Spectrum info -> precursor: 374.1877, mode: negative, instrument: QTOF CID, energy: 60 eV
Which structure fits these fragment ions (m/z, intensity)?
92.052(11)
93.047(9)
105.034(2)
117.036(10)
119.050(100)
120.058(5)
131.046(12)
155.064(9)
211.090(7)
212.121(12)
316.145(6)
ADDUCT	[M-H]-
FORMULA	C23H25N3O2
SMILES	COc1ccc(C(C)C(=O)Nc2c(C)c(C3CC3)nn2-c2ccccc2)cc1
